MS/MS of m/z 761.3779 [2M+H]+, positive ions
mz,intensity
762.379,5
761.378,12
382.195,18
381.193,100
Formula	C21H24N4O3
Precursor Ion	C42H49N8O6+
Instrument	Bruker timsTOF Pro 2
Collision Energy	20 eV
Ccs	286.5
